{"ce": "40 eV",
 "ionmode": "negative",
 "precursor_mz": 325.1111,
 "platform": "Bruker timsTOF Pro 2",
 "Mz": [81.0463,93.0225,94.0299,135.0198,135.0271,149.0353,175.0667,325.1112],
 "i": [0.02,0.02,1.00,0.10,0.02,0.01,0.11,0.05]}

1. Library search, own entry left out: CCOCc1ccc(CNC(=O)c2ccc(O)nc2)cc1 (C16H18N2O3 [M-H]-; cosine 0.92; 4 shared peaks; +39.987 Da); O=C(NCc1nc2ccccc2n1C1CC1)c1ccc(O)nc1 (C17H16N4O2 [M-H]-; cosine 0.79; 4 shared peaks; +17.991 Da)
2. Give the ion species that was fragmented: [M-H]-
3. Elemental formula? C17H15FN4O2
4. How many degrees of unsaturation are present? 12
5. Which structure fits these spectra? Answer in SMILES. Cc1nccn1-c1ccc(F)cc1CNC(=O)c1ccc(O)nc1
6. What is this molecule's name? N-{[5-fluoro-2-(2-methyl-1H-imidazol-1-yl)phenyl]methyl}-6-hydroxypyridine-3-carboxamide
